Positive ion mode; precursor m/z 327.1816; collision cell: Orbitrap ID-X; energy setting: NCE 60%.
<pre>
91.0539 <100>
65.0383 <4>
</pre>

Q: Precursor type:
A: [M+H]+
Q: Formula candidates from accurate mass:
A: C18H22N4O2 (+0.1 ppm), C10H24ClFN8O (-0.7 ppm), C13H22F4N4O (+4.1 ppm); 18 CHNOPSFCl formulas within 5 ppm
Q: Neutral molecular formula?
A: C18H22N4O2
Q: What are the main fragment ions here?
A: 91.0539 C7H7+
Q: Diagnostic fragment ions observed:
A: 91.0539 = benzyl/tropylium
Q: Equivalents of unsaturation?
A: 10
Q: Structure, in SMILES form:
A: c1cccc(COc2cc(C)nc(N3CCN(C(C)=O)CC3)n2)c1
